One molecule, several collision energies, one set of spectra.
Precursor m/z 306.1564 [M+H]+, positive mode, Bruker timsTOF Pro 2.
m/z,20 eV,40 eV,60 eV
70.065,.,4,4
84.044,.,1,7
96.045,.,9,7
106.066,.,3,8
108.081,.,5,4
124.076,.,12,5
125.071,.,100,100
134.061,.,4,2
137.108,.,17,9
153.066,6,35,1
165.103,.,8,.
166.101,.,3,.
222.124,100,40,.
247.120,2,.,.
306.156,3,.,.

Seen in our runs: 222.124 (C11H16N3O2+) tops the low-energy scan, 125.071 (C6H9N2O+) tops the high-energy scan.
fragments	222.124 C11H16N3O2+; 153.066 C7H9N2O2+; 125.071 C6H9N2O+; 124.076 C7H10NO+
formula	C14H19N5O3
smiles	Cc1nc(C2CCCN2Cc2cc(=O)n(C)c(=O)n2C)no1
